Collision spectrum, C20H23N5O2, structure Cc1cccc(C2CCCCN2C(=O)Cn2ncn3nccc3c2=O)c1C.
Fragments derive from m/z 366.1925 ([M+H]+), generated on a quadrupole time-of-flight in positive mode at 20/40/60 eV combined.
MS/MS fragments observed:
moz=95.0247 height=35, moz=119.0864 height=10 annotation=C9H11+, moz=149.0466 height=100 annotation=C6H5N4O+, moz=173.1333 height=30 annotation=C13H17+, moz=177.0417 height=30 annotation=C7H5N4O2+, moz=190.1601 height=26 annotation=C13H20N+, moz=366.1933 height=7 annotation=C20H24N5O2+
